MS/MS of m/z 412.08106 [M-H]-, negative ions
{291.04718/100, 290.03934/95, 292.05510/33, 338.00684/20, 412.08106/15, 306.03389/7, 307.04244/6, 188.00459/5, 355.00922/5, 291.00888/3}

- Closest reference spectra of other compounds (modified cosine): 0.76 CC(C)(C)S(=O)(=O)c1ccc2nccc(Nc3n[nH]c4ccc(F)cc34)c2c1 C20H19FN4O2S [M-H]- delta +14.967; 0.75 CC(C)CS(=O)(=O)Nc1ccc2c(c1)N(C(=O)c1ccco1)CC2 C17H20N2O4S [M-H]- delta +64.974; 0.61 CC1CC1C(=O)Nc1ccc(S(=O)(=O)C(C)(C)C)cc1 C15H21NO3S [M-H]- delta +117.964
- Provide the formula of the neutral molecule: C20H19N3O3S2
- Ion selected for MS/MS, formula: C20H18N3O3S2-
- Key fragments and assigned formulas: 338.00684 C16H8N3O2S2-; 292.05510 C16H10N3OS-; 290.03934 C16H8N3OS-
- Structural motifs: sulfone, phenol, aniline nitrogen, benzene ring, pyridine, thiazole
- Proposed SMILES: CC(C)(C)S(=O)(=O)c1cc2c(Nc3ccc4scnc4c3)ccnc2cc1O
- Instrument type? Orbitrap ID-X
- Collision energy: NCE 45
